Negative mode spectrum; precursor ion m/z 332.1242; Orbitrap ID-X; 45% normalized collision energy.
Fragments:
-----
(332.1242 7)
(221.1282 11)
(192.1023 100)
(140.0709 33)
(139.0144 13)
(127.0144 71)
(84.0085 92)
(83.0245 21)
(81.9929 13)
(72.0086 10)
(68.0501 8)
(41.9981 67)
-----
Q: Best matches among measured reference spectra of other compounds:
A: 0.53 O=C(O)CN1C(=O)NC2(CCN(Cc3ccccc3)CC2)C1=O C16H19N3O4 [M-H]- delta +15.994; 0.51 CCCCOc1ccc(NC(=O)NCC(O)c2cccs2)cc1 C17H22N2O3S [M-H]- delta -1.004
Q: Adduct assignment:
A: [M-H]-
Q: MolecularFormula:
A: C16H19N3O5
Q: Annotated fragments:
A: 192.1023 C11H14NO2-, 140.0709 C7H10NO2-, 139.0144 C5H3N2O3-, 127.0144 C4H3N2O3-, 84.0085 C3H2NO2-, 83.0245 C3H3N2O-, 81.9929 C3NO2-, 41.9981 CNO-
Q: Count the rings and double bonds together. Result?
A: 9
Q: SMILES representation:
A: O=C(NC1C2CN(C(=O)c3coc(=O)[nH]3)CC21)C1CC2CCC1O2
